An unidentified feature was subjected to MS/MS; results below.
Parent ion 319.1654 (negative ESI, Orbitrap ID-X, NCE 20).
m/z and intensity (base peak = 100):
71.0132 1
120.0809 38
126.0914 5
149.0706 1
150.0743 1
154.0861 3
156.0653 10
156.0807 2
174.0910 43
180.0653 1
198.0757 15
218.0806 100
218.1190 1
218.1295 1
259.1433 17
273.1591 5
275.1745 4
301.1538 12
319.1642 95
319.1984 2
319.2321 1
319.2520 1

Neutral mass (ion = [M-H]-): 319.1654 + 1.0073 = 320.1727 Da.
How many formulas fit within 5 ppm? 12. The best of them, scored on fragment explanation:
C11H25N6O3P +0.3 ppm, 69%
C10H21FN8O3 +1.9 ppm, 87%
C15H26F2N2OS -2.2 ppm, 70%
C17H24N2O4 -2.9 ppm, 99%
Top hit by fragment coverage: C17H24N2O4 [-2.9 ppm, RDBE 7]
Product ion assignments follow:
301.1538 C17H21N2O3-, loss of water (H2O)
273.1591 C16H21N2O2-, loss of formic acid (or H2O + CO) (CH2O2)
259.1433 C15H19N2O2-, loss of C2H4O2
218.0806 C12H12NO3-, loss of C5H11NO
198.0757 C9H12NO4-, loss of C8H11N
174.0910 C11H12NO-, loss of C6H11NO3
156.0653 C7H10NO3-, loss of C10H13NO
126.0914 C7H12NO-, loss of C10H11NO3
120.0809 C8H10N-, loss of C9H13NO4
Portions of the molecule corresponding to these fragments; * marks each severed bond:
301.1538 *C(=O)C(CC(=O)Nc1ccccc1CC)NCC1CCCO1
273.1591 *C(CC(=O)Nc1ccccc1CC)NCC1CCCO1
259.1433 *Cc1ccccc1NC(=O)CC(*)NCC1CCCO1
218.0806 *C(CC(=O)Nc1ccccc1CC)C(=O)O
We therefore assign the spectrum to CCc1ccccc1NC(=O)CC(NCC1CCCO1)C(=O)O, a compound of formula C17H24N2O4.
